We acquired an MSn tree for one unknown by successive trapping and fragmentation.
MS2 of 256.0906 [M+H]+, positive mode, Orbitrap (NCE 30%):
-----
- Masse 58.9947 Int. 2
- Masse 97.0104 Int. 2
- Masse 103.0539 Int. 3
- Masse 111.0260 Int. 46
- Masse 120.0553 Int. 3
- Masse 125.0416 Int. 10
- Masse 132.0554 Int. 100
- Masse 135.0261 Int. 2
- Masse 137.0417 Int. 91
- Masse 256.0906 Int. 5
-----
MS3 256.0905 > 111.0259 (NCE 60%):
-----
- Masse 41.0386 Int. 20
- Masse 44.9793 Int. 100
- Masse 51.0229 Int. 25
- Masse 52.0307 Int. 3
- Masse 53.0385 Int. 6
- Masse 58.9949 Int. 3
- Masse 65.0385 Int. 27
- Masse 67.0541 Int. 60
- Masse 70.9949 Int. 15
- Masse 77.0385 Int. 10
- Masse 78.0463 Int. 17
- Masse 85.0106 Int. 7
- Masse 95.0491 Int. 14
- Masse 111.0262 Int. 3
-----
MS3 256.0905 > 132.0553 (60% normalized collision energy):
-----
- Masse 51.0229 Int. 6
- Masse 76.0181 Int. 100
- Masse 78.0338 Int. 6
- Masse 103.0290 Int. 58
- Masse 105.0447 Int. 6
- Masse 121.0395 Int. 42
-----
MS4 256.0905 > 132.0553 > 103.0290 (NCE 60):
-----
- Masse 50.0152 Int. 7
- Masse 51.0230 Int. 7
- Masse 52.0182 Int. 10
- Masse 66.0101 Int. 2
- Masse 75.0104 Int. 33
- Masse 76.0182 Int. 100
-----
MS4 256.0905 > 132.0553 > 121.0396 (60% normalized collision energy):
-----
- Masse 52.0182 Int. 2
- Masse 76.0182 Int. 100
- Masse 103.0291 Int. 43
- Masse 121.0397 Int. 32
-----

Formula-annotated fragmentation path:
C14H14N3S+ -(C8H7N3)-> C6H7S+
C14H14N3S+ -(C7H8S)-> C7H6N3+ -(CH3N)-> C6H3N2+
FORMULA: C14H13N3S
SMILES: CC1c2ccsc2CCN1c1ccc(C#N)cn1
